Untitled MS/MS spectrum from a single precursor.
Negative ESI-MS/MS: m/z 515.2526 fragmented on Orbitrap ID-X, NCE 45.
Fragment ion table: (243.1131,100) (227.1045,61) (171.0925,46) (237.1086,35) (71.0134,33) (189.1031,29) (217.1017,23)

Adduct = [M-H]-
Formula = C29H35F3N2O3
Name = Siponimod
Smiles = C(C)c1cc(C(C)=NOCc2ccc(C3CCCCC3)c(C(F)(F)F)c2)ccc1CN1CC(C(=O)O)C1
